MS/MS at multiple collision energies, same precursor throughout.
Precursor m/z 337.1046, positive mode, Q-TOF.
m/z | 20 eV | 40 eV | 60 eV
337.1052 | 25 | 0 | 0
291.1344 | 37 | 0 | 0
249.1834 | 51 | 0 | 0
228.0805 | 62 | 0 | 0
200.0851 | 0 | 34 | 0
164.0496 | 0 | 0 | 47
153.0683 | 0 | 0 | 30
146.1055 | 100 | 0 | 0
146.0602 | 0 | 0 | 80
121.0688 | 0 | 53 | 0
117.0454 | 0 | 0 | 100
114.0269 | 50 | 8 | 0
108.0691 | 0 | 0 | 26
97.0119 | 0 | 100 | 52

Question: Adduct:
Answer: [M+H]+
Question: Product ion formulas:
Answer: 114.0269 C4H6N2S+, 97.0119 C5H5S+
Question: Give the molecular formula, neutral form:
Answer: C16H20N2O2S2
Question: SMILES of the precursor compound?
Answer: CN(C)S(=O)(=O)N(Cc1cccs1)C1Cc2ccccc2C1
